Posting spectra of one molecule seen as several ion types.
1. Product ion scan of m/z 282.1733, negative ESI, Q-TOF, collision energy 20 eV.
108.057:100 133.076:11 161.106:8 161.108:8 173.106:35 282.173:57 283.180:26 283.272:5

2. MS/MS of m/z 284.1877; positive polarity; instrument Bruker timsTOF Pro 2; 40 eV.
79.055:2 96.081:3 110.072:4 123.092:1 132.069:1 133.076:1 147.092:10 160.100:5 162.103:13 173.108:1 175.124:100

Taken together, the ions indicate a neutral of 283.1806 from 282.1733 as [M-H]-, 283.1804 from 284.1877 as [M+H]+.
Formula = C16H21N5
Fragments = from the [M-H]- precursor, 161.108 C10H13N2-; 133.076 C8H9N2-; 108.057 C5H6N3-
Smiles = Cc1cc(N2CCCC2c2nc3c([nH]2)CCCC3)ncn1
